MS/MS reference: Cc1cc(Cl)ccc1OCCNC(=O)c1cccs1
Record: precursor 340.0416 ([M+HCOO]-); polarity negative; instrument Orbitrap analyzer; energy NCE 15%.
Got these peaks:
141.011 (999); 44.998 (911); 294.035 (55)
